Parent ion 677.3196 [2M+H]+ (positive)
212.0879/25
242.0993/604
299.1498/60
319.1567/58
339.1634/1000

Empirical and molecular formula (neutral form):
C16H20F2N4O2
Write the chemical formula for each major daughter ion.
319.1567 C16H20FN4O2+, 299.1498 C16H19N4O2+
Calculate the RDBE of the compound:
8
Candidate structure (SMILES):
Cc1nnc(CN2CCOC(c3cccc(OC(F)F)c3)C2)n1C
Which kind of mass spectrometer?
Bruker timsTOF Pro 2
Collision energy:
stepped 20/40/60 eV
CCS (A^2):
242.4
